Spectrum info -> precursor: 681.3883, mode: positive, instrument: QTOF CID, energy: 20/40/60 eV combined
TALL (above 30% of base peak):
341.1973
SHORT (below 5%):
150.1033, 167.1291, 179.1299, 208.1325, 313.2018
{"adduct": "[2M+H]+", "neutral_mass": "340.1899", "formula": "C19H24N4O2", "fragments": "341.1973 C19H25N4O2+; 179.1299 C9H15N4+; 150.1033 C8H12N3+", "smiles": "O=C(COc1ccc2c(c1)CCC2)NCc1nnc2n1CCCCC2"}
